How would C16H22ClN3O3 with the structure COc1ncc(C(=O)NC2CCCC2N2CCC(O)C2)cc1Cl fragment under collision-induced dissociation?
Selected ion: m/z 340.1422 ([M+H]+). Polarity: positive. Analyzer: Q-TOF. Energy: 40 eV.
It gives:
M/Z	Rel. Int. %	Annotation
170.001	100	C7H5ClNO2+
187.027	41	C7H8ClN2O2+
253.074	17	C12H14ClN2O2+
67.054	6	C5H7+
154.123	3	C9H16NO+
142.005	3	C6H5ClNO+
144.021	2	C6H7ClNO+
Ion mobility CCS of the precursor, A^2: 184.7
